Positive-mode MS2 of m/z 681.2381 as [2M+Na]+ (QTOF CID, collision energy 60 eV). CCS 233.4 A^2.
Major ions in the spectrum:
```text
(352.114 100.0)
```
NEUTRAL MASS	329.1239
FORMULA	C16H18F3NO3
